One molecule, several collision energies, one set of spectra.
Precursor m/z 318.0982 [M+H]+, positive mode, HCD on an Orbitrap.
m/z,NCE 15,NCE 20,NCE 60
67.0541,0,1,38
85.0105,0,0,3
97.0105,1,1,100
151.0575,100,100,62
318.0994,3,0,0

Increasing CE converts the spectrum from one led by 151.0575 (C9H11S+) to one led by 97.0105 (C5H5S+).
Fragment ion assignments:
151.0575 C9H11S+; 97.0105 C5H5S+; 67.0541 C5H7+
Molecular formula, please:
C17H19NOS2
Give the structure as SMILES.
CSc1ccccc1NC(=O)C1(c2cccs2)CCCC1
